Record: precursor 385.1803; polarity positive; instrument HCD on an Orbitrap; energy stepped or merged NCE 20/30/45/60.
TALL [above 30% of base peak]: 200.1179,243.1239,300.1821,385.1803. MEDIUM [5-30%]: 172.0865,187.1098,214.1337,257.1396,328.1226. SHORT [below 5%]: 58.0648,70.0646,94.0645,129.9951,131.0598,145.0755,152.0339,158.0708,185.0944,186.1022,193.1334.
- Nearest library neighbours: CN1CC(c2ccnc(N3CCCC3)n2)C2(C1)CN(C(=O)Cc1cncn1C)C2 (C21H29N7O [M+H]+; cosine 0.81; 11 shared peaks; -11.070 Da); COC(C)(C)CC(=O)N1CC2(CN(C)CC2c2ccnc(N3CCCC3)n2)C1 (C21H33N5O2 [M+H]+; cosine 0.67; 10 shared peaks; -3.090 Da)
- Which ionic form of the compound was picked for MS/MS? [M+H]+
- Which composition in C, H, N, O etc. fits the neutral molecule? C19H24N6OS
- For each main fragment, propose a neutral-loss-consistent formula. 300.1821 C16H22N5O+; 257.1396 C14H17N4O+; 243.1239 C13H15N4O+; 214.1337 C13H16N3+; 200.1179 C12H14N3+
- Please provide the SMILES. CN1CC(c2ccnc(N3CCCC3)n2)C2(C1)CN(C(=O)c1nccs1)C2
